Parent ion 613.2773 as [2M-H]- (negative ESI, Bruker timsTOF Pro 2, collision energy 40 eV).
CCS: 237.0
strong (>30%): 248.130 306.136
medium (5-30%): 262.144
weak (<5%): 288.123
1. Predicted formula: C16H21NO5
2. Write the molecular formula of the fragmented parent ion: C32H41N2O10-
3. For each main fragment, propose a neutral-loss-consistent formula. 306.136 C16H20NO5-, 262.144 C15H20NO3-, 248.130 C14H18NO3-
4. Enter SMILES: CC1(C)OCCC1CNC(=O)c1cccc(OCC(=O)O)c1
